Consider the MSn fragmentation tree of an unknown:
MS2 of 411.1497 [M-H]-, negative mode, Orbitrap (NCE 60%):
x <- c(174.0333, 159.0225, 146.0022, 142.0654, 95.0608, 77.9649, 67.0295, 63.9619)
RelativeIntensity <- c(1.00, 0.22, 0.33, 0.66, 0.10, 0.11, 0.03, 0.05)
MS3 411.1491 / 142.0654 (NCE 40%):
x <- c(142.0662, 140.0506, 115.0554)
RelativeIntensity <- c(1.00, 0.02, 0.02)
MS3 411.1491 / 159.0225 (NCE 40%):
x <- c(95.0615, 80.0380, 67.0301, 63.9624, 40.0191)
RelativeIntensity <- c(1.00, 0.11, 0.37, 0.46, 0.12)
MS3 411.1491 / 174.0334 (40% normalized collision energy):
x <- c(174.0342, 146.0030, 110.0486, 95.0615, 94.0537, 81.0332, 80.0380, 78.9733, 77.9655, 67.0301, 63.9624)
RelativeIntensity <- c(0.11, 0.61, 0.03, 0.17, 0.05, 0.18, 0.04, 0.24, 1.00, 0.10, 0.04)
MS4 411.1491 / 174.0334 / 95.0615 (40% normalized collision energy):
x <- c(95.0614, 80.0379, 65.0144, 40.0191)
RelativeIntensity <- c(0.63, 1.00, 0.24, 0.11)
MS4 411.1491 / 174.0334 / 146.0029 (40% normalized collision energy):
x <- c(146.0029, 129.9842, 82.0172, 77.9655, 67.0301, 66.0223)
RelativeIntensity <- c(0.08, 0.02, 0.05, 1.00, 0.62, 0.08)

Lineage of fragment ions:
C21H23N4O3S-, minus C16H16N2O gives C5H7N2O2S-
C21H23N4O3S-, minus C16H15NO gives C5H8N3O2S-, minus HNO2S gives C5H7N2-
C21H23N4O3S-, minus C16H15NO gives C5H8N3O2S-, minus C2H4 gives C3H4N3O2S-
Formula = C21H24N4O3S
Smiles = CCn1cnc(S(=O)(=O)N2CCC(C(=O)Nc3cccc4ccccc34)CC2)c1
Name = 1-[(1-ETHYL-1H-IMIDAZOL-4-YL)SULFONYL]-N-(NAPHTHALEN-1-YL)PIPERIDINE-4-CARBOXAMIDE
